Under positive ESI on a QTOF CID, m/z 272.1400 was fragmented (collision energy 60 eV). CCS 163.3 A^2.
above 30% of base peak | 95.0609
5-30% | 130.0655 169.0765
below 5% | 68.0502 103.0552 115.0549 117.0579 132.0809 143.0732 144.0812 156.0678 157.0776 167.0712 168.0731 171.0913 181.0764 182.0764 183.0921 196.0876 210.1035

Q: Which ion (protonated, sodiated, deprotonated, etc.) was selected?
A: [M+H]+
Q: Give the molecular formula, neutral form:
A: C15H17N3O2
Q: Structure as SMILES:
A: Cn1ccc(CN2CCCc3c(C(=O)O)cccc32)n1
